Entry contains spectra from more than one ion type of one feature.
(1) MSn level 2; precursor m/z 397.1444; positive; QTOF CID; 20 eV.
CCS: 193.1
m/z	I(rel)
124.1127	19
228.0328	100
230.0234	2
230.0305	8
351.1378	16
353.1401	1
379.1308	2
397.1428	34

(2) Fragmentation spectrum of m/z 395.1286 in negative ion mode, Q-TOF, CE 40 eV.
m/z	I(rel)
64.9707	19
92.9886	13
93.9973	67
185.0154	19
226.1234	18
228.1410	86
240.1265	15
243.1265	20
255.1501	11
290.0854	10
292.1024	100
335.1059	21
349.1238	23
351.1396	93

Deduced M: 396.1371 from 397.1444 as [M+H]+, 396.1359 from 395.1286 as [M-H]-.
FORMULA	C18H24N2O6S
FRAGMENTS	from the [M+H]+ precursor, 351.1378 C17H23N2O4S+; 228.0328 C9H10NO4S+; 124.1127 C8H14N+
SMILES	C1CCCC2CC(C(=O)O)N(C(=O)c3ccc(OC)c(S(=O)(=O)NC)c3)C12
